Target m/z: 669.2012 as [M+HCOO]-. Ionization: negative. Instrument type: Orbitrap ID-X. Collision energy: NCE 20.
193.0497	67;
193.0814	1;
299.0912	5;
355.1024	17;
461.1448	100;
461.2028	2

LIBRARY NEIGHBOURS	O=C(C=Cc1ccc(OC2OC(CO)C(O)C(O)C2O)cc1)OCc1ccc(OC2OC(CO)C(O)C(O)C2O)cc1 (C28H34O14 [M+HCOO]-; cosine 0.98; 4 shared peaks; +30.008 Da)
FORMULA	C29H36O15
NAME	Bletilloside A
SMILES	COc1cc(C=CC(=O)OCc2ccc(OC3OC(CO)C(O)C(O)C3O)cc2)ccc1OC1OC(CO)C(O)C(O)C1O
